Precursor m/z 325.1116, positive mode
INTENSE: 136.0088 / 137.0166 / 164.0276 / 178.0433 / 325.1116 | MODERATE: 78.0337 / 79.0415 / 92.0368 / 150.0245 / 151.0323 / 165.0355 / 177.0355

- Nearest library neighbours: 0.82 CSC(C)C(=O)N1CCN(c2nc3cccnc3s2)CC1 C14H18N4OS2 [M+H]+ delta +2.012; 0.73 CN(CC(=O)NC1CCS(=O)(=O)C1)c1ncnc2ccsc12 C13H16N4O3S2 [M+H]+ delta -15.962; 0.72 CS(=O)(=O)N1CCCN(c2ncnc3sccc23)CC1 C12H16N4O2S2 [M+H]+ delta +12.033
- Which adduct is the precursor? [M+H]+
- Empirical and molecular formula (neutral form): C17H16N4OS
- What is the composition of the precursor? C17H17N4OS+
- Main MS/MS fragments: 178.0433 C8H8N3S+; 177.0355 C8H7N3S+; 164.0276 C7H6N3S+; 137.0166 C6H5N2S+; 136.0088 C6H4N2S+; 92.0368 C5H4N2+; 79.0415 C5H5N+; 78.0337 C5H4N+
- Which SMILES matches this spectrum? O=C1CN(c2nc3cnccc3s2)CCN1Cc1ccccc1
- Instrument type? Orbitrap ID-X, MSn scans merged into one pseudo-MS2
- Which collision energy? stepped or merged NCE 20/40/60
